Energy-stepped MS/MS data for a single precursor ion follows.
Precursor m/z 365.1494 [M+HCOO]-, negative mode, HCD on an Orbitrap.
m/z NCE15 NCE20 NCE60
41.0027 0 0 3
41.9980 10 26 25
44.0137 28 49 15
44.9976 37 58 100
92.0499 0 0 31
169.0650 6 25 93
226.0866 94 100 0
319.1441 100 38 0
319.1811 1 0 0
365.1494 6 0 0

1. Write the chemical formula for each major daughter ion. 319.1441 C20H19N2O2-; 226.0866 C14H12NO2-; 92.0499 C6H6N-; 44.0137 CH2NO-; 41.9980 CNO-
2. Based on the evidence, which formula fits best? C20H20N2O2
3. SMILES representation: O=C(NCCC(O)c1cccc2ccccc12)Nc1ccccc1
